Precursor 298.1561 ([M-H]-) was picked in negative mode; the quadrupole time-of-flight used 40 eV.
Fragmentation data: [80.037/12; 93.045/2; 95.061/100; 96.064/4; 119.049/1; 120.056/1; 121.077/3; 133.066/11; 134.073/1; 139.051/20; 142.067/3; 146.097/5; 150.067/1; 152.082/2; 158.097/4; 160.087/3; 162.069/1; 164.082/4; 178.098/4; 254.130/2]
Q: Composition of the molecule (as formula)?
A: C17H21N3O2
Q: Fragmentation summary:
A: 178.098 C9H12N3O-, 146.097 C10H12N-, 133.066 C9H9O-, 95.061 C5H7N2-, 80.037 C4H4N2-
Q: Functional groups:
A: amide, benzene ring, morpholine, imidazole
Q: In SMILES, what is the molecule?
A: CCc1nc[nH]c1C(=O)N1CCOC(C)(c2ccccc2)C1
